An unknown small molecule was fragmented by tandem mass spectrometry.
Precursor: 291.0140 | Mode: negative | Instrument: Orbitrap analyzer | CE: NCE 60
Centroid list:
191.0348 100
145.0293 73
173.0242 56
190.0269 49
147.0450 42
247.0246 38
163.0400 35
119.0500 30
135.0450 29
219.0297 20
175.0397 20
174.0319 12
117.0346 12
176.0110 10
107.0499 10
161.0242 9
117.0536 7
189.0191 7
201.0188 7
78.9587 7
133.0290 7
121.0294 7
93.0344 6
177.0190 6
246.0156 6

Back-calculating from [M-H]-, 291.0140 + 1.0073 yields a neutral mass of 292.0213 Da.
For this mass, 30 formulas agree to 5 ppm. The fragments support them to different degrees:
C7H15ClFN2O3PS -0.3 ppm, 88%
C11H10F2O5S -1.5 ppm, 97%
C6H11ClF2N4O3S +1.5 ppm, 88%
C13H8O8 -2.2 ppm, 97%
C14H9FO4S +2.5 ppm, 88%
Rather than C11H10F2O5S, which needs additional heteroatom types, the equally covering C13H8O8 is selected (-2.2 ppm, RDBE 10).
Sub-formulas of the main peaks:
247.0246 C12H7O6-, loss of carbon dioxide (CO2)
219.0297 C11H7O5-, loss of C2O3
191.0348 C10H7O4-, loss of C3O4
190.0269 C10H6O4-, loss of C3HO4
175.0397 C10H7O3-, loss of C3O5
173.0242 C10H5O3-, loss of C3H2O5
163.0400 C9H7O3-, loss of C4O5
Possible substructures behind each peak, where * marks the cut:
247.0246 *C1CC(=O)c2oc(=O)c3cc(O)c(O)c(O)c3c21
What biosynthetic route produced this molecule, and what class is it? Shikimates and Phenylpropanoids; Coumarins; Isocoumarins
Name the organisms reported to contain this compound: Punica granatum, Phyllanthus niruri, Phyllanthus virgatus and others
Assigned: (1S)-7,8,9-trihydroxy-3,5-dioxo-1,2-dihydrocyclopenta[c]isochromene-1-carboxylic acid / C13H8O8 / O=c1oc2c(c3c(O)c(O)c(O)cc13)C(C(=O)O)CC2=O
